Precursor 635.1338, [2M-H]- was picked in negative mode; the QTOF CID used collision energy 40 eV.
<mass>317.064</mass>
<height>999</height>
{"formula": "C12H18N2O4S2", "precursor_ion": "C24H35N4O8S4-"}
